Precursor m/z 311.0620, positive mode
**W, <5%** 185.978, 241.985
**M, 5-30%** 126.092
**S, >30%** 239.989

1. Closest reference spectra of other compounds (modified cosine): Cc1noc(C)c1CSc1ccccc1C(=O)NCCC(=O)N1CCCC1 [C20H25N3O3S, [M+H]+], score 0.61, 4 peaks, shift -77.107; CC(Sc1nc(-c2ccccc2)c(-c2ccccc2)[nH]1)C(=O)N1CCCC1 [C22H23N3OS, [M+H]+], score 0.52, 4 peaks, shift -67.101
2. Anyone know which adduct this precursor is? [M+H]+
3. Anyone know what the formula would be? C14H15ClN2O2S
4. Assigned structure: O=C(CCSc1nc2cc(Cl)ccc2o1)N1CCCC1
5. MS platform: Bruker timsTOF Pro 2
6. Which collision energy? 20 eV
7. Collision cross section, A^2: 171.3
